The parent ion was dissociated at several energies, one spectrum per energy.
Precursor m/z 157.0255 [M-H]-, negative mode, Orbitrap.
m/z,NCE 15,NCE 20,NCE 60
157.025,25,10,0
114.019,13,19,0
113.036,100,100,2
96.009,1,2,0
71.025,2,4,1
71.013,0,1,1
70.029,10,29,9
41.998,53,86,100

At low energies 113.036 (C4H5N2O2-) dominates the spectrum; 41.998 (CNO-) does so at high energies.
FRAGMENTS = 114.019 C4H4NO3-; 113.036 C4H5N2O2-; 70.029 C3H4NO-; 41.998 CNO-
FORMULA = C5H6N2O4
SMILES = O=C1CC(C(=O)O)NC(=O)N1
NAME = L-Dihydroorotic acid
